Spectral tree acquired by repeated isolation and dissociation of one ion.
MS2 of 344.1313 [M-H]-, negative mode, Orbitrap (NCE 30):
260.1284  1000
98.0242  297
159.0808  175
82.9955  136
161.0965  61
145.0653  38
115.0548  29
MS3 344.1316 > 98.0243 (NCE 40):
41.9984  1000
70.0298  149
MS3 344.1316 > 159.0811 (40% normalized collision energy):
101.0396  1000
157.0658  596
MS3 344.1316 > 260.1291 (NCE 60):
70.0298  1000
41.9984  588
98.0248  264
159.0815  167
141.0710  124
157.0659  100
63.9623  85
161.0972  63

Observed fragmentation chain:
C19H22NO3S- -(C15H18OS)-> C4H4NO2-
C19H22NO3S- -(C8H11NO2S)-> C11H11O-
C19H22NO3S- -(C4H4S)-> C15H18NO3-
Q: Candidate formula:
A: C19H23NO3S
Q: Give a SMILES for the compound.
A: CC(O)(CNC(=O)C1(c2ccccc2)CCOCC1)c1cccs1
